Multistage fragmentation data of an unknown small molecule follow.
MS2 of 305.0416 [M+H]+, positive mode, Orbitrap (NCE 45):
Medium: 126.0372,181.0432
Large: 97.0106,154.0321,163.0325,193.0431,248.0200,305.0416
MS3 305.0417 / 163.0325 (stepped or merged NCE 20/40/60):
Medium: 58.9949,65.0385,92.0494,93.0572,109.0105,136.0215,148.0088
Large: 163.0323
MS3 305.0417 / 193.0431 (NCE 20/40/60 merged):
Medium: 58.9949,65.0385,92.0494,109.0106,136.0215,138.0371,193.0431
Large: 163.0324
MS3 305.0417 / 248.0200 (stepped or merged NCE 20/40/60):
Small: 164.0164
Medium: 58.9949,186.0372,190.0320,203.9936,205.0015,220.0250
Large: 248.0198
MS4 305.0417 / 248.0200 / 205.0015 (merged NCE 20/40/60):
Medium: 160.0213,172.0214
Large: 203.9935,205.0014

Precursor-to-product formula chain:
C14H13N2O2S2+, minus C6H6O2S gives C8H7N2S+
C14H13N2O2S2+, minus C5H4OS gives C9H9N2OS+
C14H13N2O2S2+, minus C2H3NO gives C12H10NOS2+, minus C2H3O gives C10H7NS2+
{"formula": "C14H12N2O2S2", "smiles": "Cc1sc2ncn(CC(=O)c3cccs3)c(=O)c2c1C"}
